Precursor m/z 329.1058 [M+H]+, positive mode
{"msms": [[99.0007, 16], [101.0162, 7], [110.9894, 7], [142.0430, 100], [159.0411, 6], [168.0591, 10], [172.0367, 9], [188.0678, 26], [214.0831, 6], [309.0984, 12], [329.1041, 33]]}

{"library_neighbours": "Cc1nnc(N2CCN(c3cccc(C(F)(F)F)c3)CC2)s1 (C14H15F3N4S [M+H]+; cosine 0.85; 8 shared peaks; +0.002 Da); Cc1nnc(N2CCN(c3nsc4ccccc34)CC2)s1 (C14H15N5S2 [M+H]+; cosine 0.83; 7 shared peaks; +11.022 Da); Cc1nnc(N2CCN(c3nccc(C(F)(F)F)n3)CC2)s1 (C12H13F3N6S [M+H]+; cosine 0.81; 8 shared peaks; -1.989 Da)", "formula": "C16H16N4O2S", "fragments": "214.0831 C11H10N4O+; 188.0678 C9H8N4O+", "smiles": "Cn1nc(-c2cccs2)cc1CNC(=O)c1cc(C2CC2)on1", "instrument": "Orbitrap ID-X", "collision_energy": "45% (normalized)"}
